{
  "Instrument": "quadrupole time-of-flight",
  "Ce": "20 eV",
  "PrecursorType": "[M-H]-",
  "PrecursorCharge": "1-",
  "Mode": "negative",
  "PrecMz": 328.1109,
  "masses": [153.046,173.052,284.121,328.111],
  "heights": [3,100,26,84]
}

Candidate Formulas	C10H16FN9OS (-0.2 ppm), C17H16FN3O3 (+1.8 ppm), C12H25ClFN3S2 (+5.9 ppm); 55 CHNOPSFCl formulas within 10 ppm
Formula	C17H16FN3O3
Precursor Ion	C17H15FN3O3-
Smiles	c1ncncc1-c1ccc(C(=O)N2CC(C)C(C(=O)O)C2)c(F)c1
